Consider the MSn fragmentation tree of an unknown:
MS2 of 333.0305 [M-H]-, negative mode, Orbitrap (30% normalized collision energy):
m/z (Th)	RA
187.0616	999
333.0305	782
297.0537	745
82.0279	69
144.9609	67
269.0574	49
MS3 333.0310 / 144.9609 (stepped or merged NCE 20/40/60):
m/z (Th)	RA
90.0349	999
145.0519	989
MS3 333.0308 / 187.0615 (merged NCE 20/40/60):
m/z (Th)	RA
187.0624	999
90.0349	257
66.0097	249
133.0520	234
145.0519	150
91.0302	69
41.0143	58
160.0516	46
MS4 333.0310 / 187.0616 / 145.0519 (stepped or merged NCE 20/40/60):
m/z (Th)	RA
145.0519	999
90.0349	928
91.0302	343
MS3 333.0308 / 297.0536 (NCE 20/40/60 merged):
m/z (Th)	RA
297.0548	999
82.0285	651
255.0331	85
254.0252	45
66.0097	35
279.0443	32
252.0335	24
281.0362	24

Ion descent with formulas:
C15H11Cl2N4O-, minus C9H8N4O gives C6H3Cl2-
C15H11Cl2N4O-, minus C6H4Cl2 gives C9H7N4O-, minus C2H2O gives C7H5N4-
C15H11Cl2N4O-, minus ClH gives C15H10ClN4O-
formula	C15H12Cl2N4O
smiles	O=C1CCCC2=C1C(c1ccc(Cl)cc1Cl)n1ncnc1N2
name	9-(2,4-dichlorophenyl)-5,6,7,9-tetrahydro[1,2,4]triazolo[5,1-b]quinazolin-8(4H)-one
